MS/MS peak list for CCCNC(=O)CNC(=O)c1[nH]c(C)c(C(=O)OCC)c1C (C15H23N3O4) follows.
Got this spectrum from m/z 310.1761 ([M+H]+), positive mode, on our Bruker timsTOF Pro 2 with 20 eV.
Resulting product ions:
strong (>30%): 194.082 [C10H12NO3+]
medium (5-30%): 251.106 166.051 [C8H8NO3+] 195.090
weak (<5%): 196.086 212.099 223.102 252.114 168.098
